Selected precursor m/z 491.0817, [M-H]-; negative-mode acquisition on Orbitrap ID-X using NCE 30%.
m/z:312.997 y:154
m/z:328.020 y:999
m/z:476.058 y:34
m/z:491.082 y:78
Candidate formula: C22H20O13
Major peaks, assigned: 476.058 C21H16O13-; 328.020 C16H8O8-; 312.997 C15H5O8-
What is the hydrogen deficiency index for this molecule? 13
Class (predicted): Tannins / Hydrolyzable tannins
NPClassifier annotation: Shikimates and Phenylpropanoids > Coumarins
What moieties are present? phenol, alcohol, methoxy, glycoside, benzene ring
So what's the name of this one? 3,3'-Di-O-Methylellagic Acid 4'-Glucoside
Structure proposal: COc1c(O)cc2c(=O)oc3c(OC)c(OC4OC(CO)C(O)C(O)C4O)cc4c(=O)oc1c2c34
